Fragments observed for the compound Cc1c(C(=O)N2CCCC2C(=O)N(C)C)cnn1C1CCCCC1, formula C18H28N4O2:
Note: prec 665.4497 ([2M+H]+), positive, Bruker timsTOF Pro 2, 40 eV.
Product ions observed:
191.119	44	C11H15N2O+
260.176	32	C15H22N3O+
288.171	100	C16H22N3O2+
333.230	8	C18H29N4O2+
Ion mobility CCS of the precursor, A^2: 260.5
